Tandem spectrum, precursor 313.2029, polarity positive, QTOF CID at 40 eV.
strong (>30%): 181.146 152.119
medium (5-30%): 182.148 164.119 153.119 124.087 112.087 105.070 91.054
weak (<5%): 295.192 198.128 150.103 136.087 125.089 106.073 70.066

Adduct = [M+H]+
Formula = C18H24N4O
Smiles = CCn1cnnc1C1CCCN(C(=O)CCc2ccccc2)C1
